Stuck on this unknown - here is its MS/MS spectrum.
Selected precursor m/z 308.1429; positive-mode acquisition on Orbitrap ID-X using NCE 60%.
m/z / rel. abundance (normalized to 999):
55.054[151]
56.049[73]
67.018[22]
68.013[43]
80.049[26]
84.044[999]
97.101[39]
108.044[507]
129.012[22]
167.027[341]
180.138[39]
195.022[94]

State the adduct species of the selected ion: [M+H]+
Assign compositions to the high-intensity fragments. 167.027 C7H7N2OS+; 108.044 C6H6NO+; 84.044 C4H6NO+
m/z 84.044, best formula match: C4H6NO+
Molecular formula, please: C15H21N3O2S
Report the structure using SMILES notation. O=C(CC1CSc2nccc(=O)n21)NC1CCCCCC1
